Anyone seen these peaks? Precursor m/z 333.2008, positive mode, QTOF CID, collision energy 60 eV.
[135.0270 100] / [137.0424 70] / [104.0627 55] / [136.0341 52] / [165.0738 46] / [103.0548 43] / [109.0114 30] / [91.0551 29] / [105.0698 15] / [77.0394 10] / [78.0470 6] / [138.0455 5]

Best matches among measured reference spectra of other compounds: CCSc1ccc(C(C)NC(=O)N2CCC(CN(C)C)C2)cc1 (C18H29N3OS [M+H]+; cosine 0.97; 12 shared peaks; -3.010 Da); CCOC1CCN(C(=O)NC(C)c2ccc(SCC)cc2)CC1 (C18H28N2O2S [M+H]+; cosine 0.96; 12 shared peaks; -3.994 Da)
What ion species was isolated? [M+H]+
Candidate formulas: C16H26F6 (-1.0 ppm), C13H27F3N2O4 (+3.7 ppm), C11H24F4N6O (-3.8 ppm), C19H28N2OS (+3.9 ppm), C18H27F3O2 (-8.4 ppm); 27 CHNOPSFCl formulas within 10 ppm
What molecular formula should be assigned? C19H28N2OS
Fragmentation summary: 165.0738 C10H13S+, 137.0424 C8H9S+, 136.0341 C8H8S+, 135.0270 C8H7S+, 109.0114 C6H5S+, 104.0627 C8H8+, 103.0548 C8H7+, 91.0551 C7H7+
Neutral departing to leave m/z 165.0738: C9H16N2O
Proposed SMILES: CCSc1ccc(C(C)NC(=O)CC2CC3CCC(C2)N3)cc1
Name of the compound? 2-{8-azabicyclo[3.2.1]octan-3-yl}-N-{1-[4-(ethylsulfanyl)phenyl]ethyl}acetamide
